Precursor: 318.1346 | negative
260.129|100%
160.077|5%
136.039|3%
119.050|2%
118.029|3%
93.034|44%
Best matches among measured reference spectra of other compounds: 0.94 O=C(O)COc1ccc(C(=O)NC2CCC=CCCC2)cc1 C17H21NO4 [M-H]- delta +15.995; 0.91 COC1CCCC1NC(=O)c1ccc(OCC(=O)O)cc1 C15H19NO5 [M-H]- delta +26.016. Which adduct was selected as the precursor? [M-H]-. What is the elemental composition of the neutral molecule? C17H21NO5. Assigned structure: CC1(NC(=O)c2ccc(OCC(=O)O)cc2)CCOC1C1CC1. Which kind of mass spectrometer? Bruker timsTOF Pro 2. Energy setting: 40 eV. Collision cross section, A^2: 201.0.
